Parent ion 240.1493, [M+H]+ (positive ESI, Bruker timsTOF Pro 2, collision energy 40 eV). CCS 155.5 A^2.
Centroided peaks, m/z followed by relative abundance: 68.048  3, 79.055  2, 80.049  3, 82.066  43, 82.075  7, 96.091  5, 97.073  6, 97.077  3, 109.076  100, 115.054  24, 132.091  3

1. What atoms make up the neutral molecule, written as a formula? C15H17N3
2. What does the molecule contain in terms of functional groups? secondary amine, benzene ring, pyrazole, alkyne
3. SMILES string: C#Cc1ccc(CNCc2c(C)n[nH]c2C)cc1
4. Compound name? [(3,5-dimethyl-1H-pyrazol-4-yl)methyl][(4-ethynylphenyl)methyl]amine
